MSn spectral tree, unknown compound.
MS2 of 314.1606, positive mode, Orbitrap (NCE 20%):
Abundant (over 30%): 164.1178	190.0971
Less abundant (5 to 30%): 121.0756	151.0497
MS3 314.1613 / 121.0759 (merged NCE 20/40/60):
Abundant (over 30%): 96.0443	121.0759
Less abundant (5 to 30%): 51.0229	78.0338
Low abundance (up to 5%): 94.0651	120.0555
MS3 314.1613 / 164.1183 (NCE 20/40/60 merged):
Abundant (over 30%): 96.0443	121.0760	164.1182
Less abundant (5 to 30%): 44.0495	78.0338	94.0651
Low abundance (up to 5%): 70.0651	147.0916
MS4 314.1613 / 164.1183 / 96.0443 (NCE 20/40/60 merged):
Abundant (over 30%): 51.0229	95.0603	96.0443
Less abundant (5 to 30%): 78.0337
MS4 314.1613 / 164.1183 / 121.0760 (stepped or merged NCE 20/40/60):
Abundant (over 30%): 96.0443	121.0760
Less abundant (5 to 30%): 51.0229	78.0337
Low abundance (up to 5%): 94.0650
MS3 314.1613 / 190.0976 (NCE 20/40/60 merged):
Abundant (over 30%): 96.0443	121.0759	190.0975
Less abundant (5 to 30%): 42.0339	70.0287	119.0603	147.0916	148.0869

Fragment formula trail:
C16H20N5O2+, minus C9H11N3O2 gives C7H9N2+
C16H20N5O2+, minus C7H6N2O2 gives C9H14N3+, minus C2H5N gives C7H9N2+
C16H20N5O2+, minus C6H8N2O gives C10H12N3O+
{"adduct": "[M+H]+", "formula": "C16H19N5O2", "smiles": "COc1ncccc1NC(=O)N1CCN(c2ccccn2)CC1"}
